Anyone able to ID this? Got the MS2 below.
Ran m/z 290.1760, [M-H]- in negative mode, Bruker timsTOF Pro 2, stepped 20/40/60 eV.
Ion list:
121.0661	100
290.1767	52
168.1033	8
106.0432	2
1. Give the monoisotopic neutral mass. 291.1834
2. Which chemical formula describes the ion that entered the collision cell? C17H24NO3-
3. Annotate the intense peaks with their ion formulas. 168.1033 C9H14NO2-, 121.0661 C8H9O-
4. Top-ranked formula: C17H25NO3
5. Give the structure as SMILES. C1CCN(CCCOc2ccc(C)c(C)c2)CC1C(=O)O
